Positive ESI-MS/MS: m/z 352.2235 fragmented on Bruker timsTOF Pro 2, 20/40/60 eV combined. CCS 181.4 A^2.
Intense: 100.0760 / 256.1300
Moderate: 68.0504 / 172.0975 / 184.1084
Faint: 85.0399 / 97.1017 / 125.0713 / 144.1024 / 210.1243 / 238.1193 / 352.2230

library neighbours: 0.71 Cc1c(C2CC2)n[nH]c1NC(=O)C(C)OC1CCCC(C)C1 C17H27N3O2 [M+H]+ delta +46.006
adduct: [M+H]+
neutral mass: 351.2158
formula: C18H29N3O4
name: 1-[(2R,4R)-4-methoxy-2-(5-methyl-1,3,4-oxadiazol-2-yl)pyrrolidin-1-yl]-2-[(3-methylcyclohexyl)oxy]propan-1-one
smiles: COC1CC(c2nnc(C)o2)N(C(=O)C(C)OC2CCCC(C)C2)C1
